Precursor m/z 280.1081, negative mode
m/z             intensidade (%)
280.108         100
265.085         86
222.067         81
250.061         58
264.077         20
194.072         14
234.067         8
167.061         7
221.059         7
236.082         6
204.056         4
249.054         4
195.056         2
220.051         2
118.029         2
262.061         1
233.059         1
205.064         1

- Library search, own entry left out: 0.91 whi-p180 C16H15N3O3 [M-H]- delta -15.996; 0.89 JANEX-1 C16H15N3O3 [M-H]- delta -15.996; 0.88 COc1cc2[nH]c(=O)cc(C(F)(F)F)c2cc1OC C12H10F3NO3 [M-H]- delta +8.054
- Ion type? [M-H]-
- Which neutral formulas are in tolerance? C8H19N5O4S (-1.4 ppm), C9H12FN9O (+1.8 ppm), C9H20FN5S2 (+3.4 ppm), C16H15N3O2 (-3.7 ppm), C7H17FN7O2P (-4.1 ppm); 13 CHNOPSFCl formulas within 5 ppm
- Which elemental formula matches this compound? C16H15N3O2
- Main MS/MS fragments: 265.085 C15H11N3O2-, 264.077 C15H10N3O2-, 250.061 C14H8N3O2-, 234.067 C14H8N3O-, 222.067 C13H8N3O-
- Structure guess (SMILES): c12cc(OC)c(OC)cc1c(Nc1ccccc1)ncn2
- Which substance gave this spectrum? 6,7-dimethoxy-N-phenylquinazolin-4-amine
- Instrument: Orbitrap ID-X
- Collision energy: stepped or merged NCE 20/30/60
